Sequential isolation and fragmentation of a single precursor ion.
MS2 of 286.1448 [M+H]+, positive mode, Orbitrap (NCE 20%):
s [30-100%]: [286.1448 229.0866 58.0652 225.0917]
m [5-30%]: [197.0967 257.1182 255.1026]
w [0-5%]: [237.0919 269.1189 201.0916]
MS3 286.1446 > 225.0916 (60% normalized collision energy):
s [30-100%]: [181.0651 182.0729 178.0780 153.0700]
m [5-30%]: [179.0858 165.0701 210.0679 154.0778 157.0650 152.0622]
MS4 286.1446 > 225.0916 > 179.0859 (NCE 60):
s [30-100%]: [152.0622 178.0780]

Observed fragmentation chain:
C17H20NO3+ -(C2H7NO)-> C15H13O2+ -(CH2O2)-> C14H11+
formula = C17H19NO3
class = Galanthamine-type amaryllidaceae alkaloids
smiles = COc1ccc2c3c1OC1CC(=O)C=CC31CCN(C)C2
name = Galanthaminone
